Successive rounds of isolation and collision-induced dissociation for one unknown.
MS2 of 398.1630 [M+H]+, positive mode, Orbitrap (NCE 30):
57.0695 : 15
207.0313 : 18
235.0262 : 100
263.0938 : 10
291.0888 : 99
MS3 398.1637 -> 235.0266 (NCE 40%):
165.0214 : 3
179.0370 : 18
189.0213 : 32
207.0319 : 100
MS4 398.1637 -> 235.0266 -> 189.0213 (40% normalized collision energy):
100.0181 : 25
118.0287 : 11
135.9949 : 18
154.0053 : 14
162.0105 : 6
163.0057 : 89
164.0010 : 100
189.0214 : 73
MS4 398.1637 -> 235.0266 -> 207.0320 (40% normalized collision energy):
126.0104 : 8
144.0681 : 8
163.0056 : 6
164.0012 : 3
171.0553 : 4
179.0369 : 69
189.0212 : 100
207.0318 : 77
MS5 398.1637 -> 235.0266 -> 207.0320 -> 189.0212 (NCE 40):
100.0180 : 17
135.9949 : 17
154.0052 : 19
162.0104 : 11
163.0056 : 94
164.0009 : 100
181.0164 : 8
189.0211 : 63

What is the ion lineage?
C22H25ClN3O2+ -(C11H17N)-> C11H8ClN2O2+ -(CH2O2)-> C10H6ClN2+
C22H25ClN3O2+ -(C11H17N)-> C11H8ClN2O2+ -(CO)-> C10H8ClN2O+ -(H2O)-> C10H6ClN2+
FORMULA	C22H24ClN3O2
SMILES	Cc1cccc(NC(=O)CCc2nc3cc(Cl)ccc3n(CC(C)C)c2=O)c1
